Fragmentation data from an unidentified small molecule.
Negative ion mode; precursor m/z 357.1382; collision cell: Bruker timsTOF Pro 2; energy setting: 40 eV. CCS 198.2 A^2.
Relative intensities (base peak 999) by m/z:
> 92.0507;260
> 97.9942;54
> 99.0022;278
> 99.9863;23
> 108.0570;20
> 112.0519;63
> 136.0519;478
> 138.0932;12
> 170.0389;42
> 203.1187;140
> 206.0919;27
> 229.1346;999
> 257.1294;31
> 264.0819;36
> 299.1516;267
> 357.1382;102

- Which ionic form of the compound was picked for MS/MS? [M-H]-
- Give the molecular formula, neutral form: C18H22N4O2S
- Give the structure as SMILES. s1ccnc1NC(=O)C(C)N1CCC(C(=O)Nc2ccccc2)CC1
